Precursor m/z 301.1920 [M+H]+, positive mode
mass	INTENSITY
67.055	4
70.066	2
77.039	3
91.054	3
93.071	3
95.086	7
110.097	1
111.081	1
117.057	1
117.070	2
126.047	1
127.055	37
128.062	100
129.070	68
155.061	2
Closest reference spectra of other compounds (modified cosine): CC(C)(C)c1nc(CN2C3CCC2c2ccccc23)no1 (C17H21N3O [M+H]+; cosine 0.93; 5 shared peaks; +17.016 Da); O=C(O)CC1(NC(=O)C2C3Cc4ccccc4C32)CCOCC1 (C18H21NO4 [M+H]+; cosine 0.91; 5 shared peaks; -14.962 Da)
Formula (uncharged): C18H24N2O2
Top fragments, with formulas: 129.070 C10H9+, 128.062 C10H8+, 127.055 C10H7+
Functional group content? urea, benzene ring
Which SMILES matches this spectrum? O=C(NCCC1CCCCO1)NC1C2Cc3ccccc3C21
Instrument: Bruker timsTOF Pro 2
Energy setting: 60 eV
